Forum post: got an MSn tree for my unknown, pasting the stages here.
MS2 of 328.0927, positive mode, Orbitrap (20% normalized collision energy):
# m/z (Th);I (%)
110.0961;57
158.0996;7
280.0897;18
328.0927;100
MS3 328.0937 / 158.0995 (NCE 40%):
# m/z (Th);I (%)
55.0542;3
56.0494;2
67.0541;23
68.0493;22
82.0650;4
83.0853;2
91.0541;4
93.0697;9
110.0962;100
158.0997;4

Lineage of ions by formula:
C16H20ClFNOS+, minus C8H4ClFO gives C8H16NS+
ADDUCT	[M+H]+
FORMULA	C16H19ClFNOS
SMILES	C1CC2CC(SC)CC1N2C(=O)Cc1c(F)cccc1Cl
